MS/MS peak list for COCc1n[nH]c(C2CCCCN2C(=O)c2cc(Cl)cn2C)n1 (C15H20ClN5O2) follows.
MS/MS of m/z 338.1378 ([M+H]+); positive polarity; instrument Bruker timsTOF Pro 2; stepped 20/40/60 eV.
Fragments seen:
strong (>30%): 142.0062 [C6H5ClNO+] 223.1196 [C10H15N4O2+]
medium (5-30%): 86.9999 114.0110 [C5H5ClN+] 163.0880 191.0936 [C9H11N4O+] 225.0799 [C11H14ClN2O+] 338.1389 [C15H21ClN5O2+]
weak (<5%): 78.0345 [C5H4N+] 84.0811 [C5H10N+] 135.0924 [C8H11N2+] 148.0877 [C8H10N3+]
CCS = 180.5
